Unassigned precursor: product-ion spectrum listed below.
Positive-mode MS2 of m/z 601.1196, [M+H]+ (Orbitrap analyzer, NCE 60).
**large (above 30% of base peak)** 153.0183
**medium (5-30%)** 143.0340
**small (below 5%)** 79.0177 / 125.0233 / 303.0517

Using [M+H]+, the arithmetic 601.1196 - 1.0073 gives 600.1123 Da for M.
Note: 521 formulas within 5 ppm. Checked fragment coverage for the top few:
C29H28O10S2 -0.1 ppm, 100%
C21H29F5O10S2 +0.2 ppm, 100%
C23H27F3O13S -0.2 ppm, 100%
C19H18F2N10O11 -0.2 ppm, 100%
C28H24O15 +1.3 ppm, 100%
Coverage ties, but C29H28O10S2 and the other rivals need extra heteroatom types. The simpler C28H24O15 is right (+1.3 ppm; RDBE 17).
My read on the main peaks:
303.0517 C15H11O7+, loss of C13H14O8
153.0183 C7H5O4+, loss of C21H20O11; flavonoid A-ring RDA ion (1,3A+)
143.0340 C6H7O4+, loss of C22H18O11
125.0233 C6H5O3+, loss of C22H20O12
79.0177 C5H3O+, loss of C23H22O14
Which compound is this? 3''-Galloylquercitrin, C28H24O15, SMILES CC1OC(Oc2c(-c3ccc(O)c(O)c3)oc3cc(O)cc(O)c3c2=O)C(O)C(OC(=O)c2cc(O)c(O)c(O)c2)C1O.
To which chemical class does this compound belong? Flavonoid glycosides
